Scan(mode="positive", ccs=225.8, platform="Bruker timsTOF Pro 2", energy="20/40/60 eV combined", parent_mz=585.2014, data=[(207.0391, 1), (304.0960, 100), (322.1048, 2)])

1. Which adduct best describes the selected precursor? [2M+Na]+
2. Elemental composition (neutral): C14H16FNO4
3. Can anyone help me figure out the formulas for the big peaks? 304.0960 C14H16FNNaO4+
